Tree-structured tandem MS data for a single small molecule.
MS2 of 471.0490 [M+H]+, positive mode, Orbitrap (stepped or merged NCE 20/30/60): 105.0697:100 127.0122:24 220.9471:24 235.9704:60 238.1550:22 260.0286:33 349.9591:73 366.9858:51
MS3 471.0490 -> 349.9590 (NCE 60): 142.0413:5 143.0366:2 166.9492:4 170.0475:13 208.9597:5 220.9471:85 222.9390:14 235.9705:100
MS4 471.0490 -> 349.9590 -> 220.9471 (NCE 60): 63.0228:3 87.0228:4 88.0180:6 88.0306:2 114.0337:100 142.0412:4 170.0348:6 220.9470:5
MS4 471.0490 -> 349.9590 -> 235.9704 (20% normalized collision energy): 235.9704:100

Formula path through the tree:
C21H20BrN4O2S+ -(C8H11N)-> C13H9BrN3O2S+
{"formula": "C21H19BrN4O2S", "smiles": "c1(SCC(=O)NC(C)c2ccccc2)nnc(-c2cc3cc(Br)ccc3o2)n1C"}
